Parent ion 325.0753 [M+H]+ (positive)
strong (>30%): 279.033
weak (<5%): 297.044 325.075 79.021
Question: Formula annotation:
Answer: C15H14ClFN2O3
Question: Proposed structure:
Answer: CCOC(=O)c1nn(-c2ccc(F)cc2Cl)c(C)c1C(C)=O
Question: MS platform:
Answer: Orbitrap ID-X
Question: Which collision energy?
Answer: NCE 20%
